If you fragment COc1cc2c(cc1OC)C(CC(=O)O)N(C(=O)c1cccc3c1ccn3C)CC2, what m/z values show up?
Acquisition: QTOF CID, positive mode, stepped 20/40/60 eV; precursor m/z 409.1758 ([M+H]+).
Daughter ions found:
103.055/0.04 <C8H7+>
130.066/0.37 <C9H8N+>
158.061/1.00 <C10H8NO+>
349.155/0.07 <C21H21N2O3+>
409.177/0.05 <C23H25N2O5+>
